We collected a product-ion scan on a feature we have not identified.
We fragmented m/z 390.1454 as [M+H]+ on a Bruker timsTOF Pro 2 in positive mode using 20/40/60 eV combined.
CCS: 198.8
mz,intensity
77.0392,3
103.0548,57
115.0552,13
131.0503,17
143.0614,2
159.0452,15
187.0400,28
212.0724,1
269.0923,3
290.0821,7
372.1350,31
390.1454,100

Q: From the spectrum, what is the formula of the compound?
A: C22H19N3O4
Q: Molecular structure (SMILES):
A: Cc1ccc2oc(C(=O)Nc3c(C)n(C)n(-c4ccccc4)c3=O)cc(=O)c2c1
